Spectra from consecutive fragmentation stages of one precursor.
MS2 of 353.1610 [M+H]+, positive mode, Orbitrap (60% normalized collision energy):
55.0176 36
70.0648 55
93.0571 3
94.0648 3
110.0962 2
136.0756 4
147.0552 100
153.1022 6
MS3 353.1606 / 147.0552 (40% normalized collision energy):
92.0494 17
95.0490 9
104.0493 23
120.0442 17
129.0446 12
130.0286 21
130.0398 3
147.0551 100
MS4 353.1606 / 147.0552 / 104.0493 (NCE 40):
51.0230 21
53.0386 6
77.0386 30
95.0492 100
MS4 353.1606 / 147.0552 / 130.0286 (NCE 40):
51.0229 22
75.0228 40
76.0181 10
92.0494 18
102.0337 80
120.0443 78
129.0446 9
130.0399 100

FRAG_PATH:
C19H21N4O3+, minus C11H14N2O2 gives C8H7N2O+, minus CHNO gives C7H6N+
C19H21N4O3+, minus C11H14N2O2 gives C8H7N2O+, minus H3N gives C8H4NO+
Question: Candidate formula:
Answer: C19H20N4O3
Question: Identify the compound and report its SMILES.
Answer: C1CCN(C(=O)CCn2cnc3ccccc3c2=O)C1c1cc(C)on1
